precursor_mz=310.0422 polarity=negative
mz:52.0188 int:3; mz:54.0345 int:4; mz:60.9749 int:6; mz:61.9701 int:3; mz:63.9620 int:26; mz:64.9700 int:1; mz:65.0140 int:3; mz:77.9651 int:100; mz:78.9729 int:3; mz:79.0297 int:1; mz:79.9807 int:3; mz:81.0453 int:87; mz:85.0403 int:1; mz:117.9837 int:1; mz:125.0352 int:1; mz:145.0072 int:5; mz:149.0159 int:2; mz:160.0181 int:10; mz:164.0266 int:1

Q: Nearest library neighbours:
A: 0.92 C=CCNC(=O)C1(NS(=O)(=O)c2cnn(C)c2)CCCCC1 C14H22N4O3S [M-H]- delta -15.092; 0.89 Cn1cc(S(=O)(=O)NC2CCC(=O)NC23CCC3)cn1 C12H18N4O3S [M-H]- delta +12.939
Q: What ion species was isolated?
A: [M-H]-
Q: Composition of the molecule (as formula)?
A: C13H14ClN3O2S
Q: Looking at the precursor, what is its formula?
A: C13H13ClN3O2S-
Q: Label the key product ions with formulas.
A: 81.0453 C4H5N2-; 77.9651 NO2S-; 63.9620 O2S-
Q: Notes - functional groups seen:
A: sulfonamide, benzene ring, pyrazole, aryl chloride
Q: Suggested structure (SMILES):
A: Cn1cc(S(=O)(=O)NC2CCc3c(Cl)cccc32)cn1
Q: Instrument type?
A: Orbitrap ID-X
Q: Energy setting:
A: NCE 60%
